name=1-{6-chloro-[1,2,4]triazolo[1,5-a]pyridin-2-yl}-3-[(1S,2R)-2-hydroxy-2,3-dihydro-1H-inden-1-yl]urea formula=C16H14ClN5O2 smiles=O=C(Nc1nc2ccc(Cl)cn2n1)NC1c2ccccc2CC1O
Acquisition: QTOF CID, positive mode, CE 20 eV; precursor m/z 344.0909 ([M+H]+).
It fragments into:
212.034 | 100
133.065 | 34
195.007 | 30
169.028 | 8
150.091 | 3
